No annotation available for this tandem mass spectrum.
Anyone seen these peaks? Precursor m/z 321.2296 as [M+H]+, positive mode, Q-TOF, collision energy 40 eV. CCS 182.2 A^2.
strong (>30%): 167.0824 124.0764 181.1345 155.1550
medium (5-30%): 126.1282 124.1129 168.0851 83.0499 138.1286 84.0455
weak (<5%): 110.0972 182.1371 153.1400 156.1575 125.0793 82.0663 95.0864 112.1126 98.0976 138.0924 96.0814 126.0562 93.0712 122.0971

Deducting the [M+H]+ adduct from the precursor gives 321.2296 - 1.0073 = 320.2223 Da.
Searched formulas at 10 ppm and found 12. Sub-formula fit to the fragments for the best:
C10H28N10S +1.3 ppm, 76%
C17H28N4O2 +3.4 ppm, 94%
C12H29ClN8 +6.1 ppm, 59%
C10H25FN10O +8.2 ppm, 61%
m/z 84.0455 fits C4H6NO+ from C17H28N4O2 but has no sub-formula in C10H28N10S.
Most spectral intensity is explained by C17H28N4O2; it sits at +3.4 ppm with RDBE 6.
Candidate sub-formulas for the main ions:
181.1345 C10H17N2O+, loss of C7H12N2O
167.0824 C8H11N2O2+, loss of C9H18N2
155.1550 C9H19N2+, loss of C8H10N2O2
126.1282 C8H16N+, loss of C9H13N3O2
124.0764 C7H10NO+, loss of C10H19N3O
For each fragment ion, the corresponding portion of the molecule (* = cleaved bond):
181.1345 *C(=O)N1CCC2(CCCN(C)C2)C1
167.0824 *C(=O)NCCc1nc(C)oc1C
155.1550 *N1CCC2(CCCN(C)C2)C1
124.0764 *CCc1nc(C)oc1C
Hence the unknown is Cc1oc(C)nc1CCNC(=O)N1CCC2(CCCN(C)C2)C1, corresponding to C17H28N4O2.
